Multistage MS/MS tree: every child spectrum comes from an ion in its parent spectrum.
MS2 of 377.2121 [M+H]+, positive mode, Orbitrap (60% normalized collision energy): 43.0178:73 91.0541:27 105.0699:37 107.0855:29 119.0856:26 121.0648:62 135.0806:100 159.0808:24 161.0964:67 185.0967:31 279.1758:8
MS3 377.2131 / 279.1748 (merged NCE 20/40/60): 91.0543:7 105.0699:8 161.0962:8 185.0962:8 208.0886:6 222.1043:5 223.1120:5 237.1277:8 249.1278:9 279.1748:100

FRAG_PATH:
C22H30FO4+, minus C2H7FO3 gives C20H23O+
formula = C22H29FO4
smiles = CC(=O)C1(O)CCC2C3CC(C)C4=CC(=O)C=CC4(C)C3(F)C(O)CC21C
name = fluorometholone
